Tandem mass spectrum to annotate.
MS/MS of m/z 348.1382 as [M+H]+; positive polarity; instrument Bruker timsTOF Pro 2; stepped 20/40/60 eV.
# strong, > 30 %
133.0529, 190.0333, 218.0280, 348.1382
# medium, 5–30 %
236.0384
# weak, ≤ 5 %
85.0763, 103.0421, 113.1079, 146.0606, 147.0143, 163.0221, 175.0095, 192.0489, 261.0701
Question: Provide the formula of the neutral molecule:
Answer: C17H21N3O3S
Question: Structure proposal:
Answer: COc1ccc(-c2ncc(C(=O)N3CCNC(CCO)C3)s2)cc1
